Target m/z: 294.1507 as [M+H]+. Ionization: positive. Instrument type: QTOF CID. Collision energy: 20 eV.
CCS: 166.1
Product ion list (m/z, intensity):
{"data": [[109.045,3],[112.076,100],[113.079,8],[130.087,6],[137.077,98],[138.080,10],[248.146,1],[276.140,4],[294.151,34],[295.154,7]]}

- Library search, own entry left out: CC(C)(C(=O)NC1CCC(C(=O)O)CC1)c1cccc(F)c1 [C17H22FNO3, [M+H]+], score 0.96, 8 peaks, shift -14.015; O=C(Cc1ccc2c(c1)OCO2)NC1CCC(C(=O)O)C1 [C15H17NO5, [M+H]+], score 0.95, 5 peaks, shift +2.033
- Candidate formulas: C13H21F2NO4 (-1.5 ppm), C16H20FNO3 (+2.4 ppm), C14H17F2N5 (-6.1 ppm), C11H18F3N5O (-10.0 ppm); 19 CHNOPSFCl formulas within 10 ppm
- What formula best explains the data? C16H20FNO3
- Enter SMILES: CC(C)(C(=O)NC1CCC(C(=O)O)C1)c1cccc(F)c1
